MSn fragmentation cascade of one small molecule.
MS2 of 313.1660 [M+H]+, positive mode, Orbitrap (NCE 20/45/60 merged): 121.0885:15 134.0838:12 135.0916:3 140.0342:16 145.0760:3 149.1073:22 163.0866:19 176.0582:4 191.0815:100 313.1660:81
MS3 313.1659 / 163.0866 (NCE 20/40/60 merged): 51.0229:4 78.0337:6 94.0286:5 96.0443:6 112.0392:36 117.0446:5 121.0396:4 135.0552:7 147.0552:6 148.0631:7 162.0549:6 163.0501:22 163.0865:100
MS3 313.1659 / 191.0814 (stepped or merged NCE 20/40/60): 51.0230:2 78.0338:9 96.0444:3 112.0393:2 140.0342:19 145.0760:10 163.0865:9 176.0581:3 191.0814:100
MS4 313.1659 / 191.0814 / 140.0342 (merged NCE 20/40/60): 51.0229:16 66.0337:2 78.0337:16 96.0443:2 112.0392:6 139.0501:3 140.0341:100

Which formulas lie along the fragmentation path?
C17H21N4O2+, minus C8H10N2O gives C9H11N2O+
C17H21N4O2+, minus C7H10N2 gives C10H11N2O2+
Molecular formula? C17H20N4O2. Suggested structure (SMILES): CCc1cc(N2CCN(c3ccc(C(=O)O)cn3)CC2)ccn1.
